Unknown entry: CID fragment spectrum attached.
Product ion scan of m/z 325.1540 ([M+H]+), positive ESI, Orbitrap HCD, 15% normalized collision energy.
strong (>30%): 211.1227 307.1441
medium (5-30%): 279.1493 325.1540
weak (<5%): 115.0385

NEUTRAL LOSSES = H2O (water) to 307.1441, CH2O2 (formic acid (or H2O + CO)) to 279.1493
FORMULA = C19H20N2O3
GROUPS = carboxylic acid, amide, benzene ring, indole
SMILES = c1cc2c(cc1NC(=O)CCCC(=O)O)c1ccccc1n2CC
